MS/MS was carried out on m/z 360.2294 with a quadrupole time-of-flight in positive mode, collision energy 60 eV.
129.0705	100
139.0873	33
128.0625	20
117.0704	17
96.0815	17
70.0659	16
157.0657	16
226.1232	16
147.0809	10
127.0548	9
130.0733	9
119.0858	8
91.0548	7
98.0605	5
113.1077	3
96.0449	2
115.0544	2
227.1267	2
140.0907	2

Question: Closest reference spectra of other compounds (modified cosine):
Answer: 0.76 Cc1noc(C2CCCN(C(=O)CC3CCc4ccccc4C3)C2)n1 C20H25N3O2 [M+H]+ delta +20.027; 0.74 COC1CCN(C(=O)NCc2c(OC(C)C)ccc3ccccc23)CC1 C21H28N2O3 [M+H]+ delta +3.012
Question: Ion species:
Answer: [M+H]+
Question: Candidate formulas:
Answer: C17H30FN3O4 (+0.2 ppm), C20H29N3O3 (+3.4 ppm), C17H33N3O3S (-6.0 ppm), C20H32ClF2N (+8.3 ppm); 27 CHNOPSFCl formulas within 10 ppm
Question: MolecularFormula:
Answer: C20H29N3O3
Question: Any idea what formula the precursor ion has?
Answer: C20H30N3O3+
Question: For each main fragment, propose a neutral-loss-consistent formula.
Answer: 139.0873 C7H11N2O+; 129.0705 C10H9+; 128.0625 C10H8+
Question: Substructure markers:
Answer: 91.0548 = benzyl/tropylium
Question: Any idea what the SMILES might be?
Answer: CN(C)C(=O)CN1CCC(NC(=O)C2(O)CCc3ccccc3C2)CC1
